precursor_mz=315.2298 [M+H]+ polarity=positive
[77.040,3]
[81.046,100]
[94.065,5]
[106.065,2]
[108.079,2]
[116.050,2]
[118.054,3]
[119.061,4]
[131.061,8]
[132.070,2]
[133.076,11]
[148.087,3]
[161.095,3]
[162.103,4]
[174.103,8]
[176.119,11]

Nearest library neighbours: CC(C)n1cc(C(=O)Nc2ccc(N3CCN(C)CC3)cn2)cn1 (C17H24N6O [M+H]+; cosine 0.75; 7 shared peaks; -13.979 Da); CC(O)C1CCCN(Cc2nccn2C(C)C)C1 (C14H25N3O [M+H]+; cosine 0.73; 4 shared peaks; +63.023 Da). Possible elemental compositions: C17H26N6 (+2.0 ppm), C16H31ClN4 (-3.8 ppm), C16H30N2O4 (+6.3 ppm), C21H30O2 (-6.5 ppm), C14H30N6S (-8.7 ppm); 9 CHNOPSFCl formulas within 10 ppm. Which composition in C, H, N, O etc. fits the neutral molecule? C17H26N6. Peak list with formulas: 176.119 C10H14N3+; 174.103 C10H12N3+; 162.103 C9H12N3+; 133.076 C8H9N2+; 131.061 C8H7N2+; 119.061 C7H7N2+; 94.065 C6H8N+; 81.046 C4H5N2+. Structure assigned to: N,N-dimethyl-6-(1-{[1-(propan-2-yl)-1H-imidazol-5-yl]methyl}pyrrolidin-2-yl)pyridazin-3-amine. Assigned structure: C1CCN(Cc2cncn2C(C)C)C1c1ccc(N(C)C)nn1. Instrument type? Bruker timsTOF Pro 2. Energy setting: 60 eV. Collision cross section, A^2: 260.7.
